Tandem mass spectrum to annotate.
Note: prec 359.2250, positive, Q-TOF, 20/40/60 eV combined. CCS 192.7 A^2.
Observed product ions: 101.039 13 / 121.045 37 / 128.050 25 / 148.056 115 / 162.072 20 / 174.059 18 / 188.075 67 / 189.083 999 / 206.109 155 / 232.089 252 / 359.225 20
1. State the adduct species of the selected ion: [M+H]+
2. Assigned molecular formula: C20H27FN4O
3. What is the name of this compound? 1-cyclooctyl-3-[(3-fluorophenyl)(1-methyl-1H-imidazol-2-yl)methyl]urea
4. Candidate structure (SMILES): Cn1ccnc1C(NC(=O)NC1CCCCCCC1)c1cccc(F)c1
